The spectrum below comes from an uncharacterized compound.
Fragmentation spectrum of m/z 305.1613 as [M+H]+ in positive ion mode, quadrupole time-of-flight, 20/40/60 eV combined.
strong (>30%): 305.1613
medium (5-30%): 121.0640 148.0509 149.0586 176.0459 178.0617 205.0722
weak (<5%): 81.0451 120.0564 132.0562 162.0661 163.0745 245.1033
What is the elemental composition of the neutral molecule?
C15H20N4O3
Substructure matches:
amide; alcohol; pyridine; pyrrolidine; imidazole
SMILES:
CCC1C(CO)CCN1C(=O)c1cc(=O)[nH]c2ncn(C)c12
